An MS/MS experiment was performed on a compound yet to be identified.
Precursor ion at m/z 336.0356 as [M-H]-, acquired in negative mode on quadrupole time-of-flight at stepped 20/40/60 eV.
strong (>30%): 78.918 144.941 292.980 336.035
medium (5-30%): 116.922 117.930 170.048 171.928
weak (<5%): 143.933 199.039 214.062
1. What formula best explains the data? C14H16BrN3O2
2. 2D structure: O=C(Nc1ccc(OC(C)C)cc1C)c1[nH]ncc1Br
